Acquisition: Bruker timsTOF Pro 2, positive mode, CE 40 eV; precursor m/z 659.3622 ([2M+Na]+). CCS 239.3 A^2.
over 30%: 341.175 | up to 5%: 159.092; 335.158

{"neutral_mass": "318.1856", "formula": "C17H23FN4O", "fragments": "341.175 C17H23FN4NaO+", "smiles": "Cc1nnc(CN2CCCC(OCc3ccccc3F)C2)n1C"}
